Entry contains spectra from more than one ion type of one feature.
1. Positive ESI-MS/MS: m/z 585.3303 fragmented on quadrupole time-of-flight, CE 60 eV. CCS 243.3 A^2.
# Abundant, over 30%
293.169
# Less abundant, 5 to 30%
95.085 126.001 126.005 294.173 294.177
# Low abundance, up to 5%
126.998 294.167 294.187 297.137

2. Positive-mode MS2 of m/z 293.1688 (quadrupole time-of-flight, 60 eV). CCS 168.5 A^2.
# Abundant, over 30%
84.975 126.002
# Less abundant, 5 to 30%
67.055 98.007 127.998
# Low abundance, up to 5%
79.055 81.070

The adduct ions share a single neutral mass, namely 292.1615 from 585.3303 as [2M+H]+; 292.1615 from 293.1688 as [M+H]+.
Best-fit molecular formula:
C16H24N2OS
For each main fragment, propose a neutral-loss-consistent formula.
from the [M+H]+ precursor, 126.002 C5H4NOS+; 98.007 C4H4NS+; 81.070 C6H9+; 79.055 C6H7+; 67.055 C5H7+
Library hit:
2-(3-methyl-1,2-thiazole-4-carbonyl)-2-azaspiro[5.6]dodecane
Any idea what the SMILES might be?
Cc1nscc1C(=O)N1CCCC2(CCCCCC2)C1
